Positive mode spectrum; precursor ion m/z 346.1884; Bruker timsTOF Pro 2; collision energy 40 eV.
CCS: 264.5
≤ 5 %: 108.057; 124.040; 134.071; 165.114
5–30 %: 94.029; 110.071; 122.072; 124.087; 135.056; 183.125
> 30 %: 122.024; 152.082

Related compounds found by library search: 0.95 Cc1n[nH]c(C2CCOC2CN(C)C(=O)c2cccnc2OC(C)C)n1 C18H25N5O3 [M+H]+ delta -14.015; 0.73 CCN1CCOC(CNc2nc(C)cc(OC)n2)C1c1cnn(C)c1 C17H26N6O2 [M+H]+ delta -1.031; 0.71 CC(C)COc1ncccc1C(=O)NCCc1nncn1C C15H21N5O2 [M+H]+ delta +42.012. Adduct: [M+H]+. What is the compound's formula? C17H23N5O3. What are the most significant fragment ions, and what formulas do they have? 183.125 C8H15N4O+; 152.082 C7H10N3O+; 135.056 C7H7N2O+; 124.087 C6H10N3+; 122.072 C6H8N3+; 122.024 C6H4NO2+; 110.071 C5H8N3+; 94.029 C5H4NO+. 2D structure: CC(C)Oc1ncccc1C(=O)N(C)CC1OCCC1c1ncn[nH]1.
